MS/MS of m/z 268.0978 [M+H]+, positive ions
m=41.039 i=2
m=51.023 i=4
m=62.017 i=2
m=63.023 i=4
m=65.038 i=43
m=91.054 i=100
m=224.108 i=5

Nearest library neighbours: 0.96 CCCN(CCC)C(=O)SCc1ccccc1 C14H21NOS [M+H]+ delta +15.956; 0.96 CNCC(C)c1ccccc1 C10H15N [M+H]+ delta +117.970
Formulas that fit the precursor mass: C13H14FNO4 (-0.6 ppm), C16H13NO3 (+3.7 ppm), C14H15F2NS (+4.5 ppm); 11 CHNOPSFCl formulas within 5 ppm
State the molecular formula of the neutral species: C13H14FNO4
Determine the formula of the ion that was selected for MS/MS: C13H15FNO4+
In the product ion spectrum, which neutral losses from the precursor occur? CO2 (carbon dioxide) to 224.108
Notable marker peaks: 91.054 = benzyl/tropylium
Which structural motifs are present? carboxylic acid, carbamate, benzene ring, pyrrolidine
Proposed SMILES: c1cccc(COC(=O)N2CC(F)CC2C(=O)O)c1
Instrument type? Orbitrap ID-X, MSn scans merged into one pseudo-MS2
Energy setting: stepped or merged NCE 15/20/40/60
